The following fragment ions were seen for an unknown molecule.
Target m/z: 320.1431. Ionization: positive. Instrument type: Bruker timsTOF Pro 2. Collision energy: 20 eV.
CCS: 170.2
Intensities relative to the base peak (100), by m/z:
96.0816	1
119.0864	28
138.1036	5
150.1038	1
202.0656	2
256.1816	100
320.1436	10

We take [M+H]+, so the intact neutral weighs 320.1431 - 1.0073 = 319.1358 Da.
Of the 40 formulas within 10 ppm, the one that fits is C16H21N3O2S (+1.2 ppm, RDBE 8).
What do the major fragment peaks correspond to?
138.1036 C7H12N3+, loss of C9H10O2S
119.0864 C9H11+, loss of C7H11N3O2S
Give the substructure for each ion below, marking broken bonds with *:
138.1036 *c1nnc2n1CCCCC2
119.0864 *Cc1ccc(C)c(C)c1
The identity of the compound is Cc1ccc(CS(=O)(=O)c2nnc3n2CCCCC3)cc1C, formula C16H21N3O2S.
